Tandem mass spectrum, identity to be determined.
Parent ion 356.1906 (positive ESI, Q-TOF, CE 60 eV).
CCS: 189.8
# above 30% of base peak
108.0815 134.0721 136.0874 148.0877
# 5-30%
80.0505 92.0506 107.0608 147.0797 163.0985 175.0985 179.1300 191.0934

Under [M+H]+, neutral M equals 356.1906 - 1.0073 = 355.1833 Da.
39 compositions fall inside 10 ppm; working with C16H23F2N5O2 (+3.8 ppm; RDBE 7).
Given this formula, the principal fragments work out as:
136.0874 C7H10N3+, loss of C9H14F2N2O2
107.0608 C6H7N2+, loss of C10H17F2N3O2
We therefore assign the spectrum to OC1(C(F)(F)C(=O)N2CC3(CN(C)CC3c3nnc(C)[nH]3)C2)CCC1, a compound of formula C16H23F2N5O2.
